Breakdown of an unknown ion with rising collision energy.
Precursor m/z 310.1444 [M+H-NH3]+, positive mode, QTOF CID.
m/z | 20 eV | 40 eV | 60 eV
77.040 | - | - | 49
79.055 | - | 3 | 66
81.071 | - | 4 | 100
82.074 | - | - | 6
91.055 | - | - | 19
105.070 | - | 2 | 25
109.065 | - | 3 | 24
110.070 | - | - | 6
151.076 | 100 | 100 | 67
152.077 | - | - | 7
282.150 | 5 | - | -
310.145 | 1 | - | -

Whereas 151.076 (C9H11O2+) is the most intense fragment under gentle conditions, 81.071 (C6H9+) prevails under harsh ones.
Which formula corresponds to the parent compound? C19H22N2O3
What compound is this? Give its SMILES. Cc1oc(C(C)C)cc1C(=O)N1Cc2ccccc2CC1C(N)=O
